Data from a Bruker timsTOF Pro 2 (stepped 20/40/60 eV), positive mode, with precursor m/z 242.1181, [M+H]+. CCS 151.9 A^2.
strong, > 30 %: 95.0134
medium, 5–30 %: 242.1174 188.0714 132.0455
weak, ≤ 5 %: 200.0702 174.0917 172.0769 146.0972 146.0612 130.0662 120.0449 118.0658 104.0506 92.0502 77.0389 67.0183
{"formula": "C15H15NO2", "smiles": "C=CCCc1ccccc1NC(=O)c1ccoc1"}
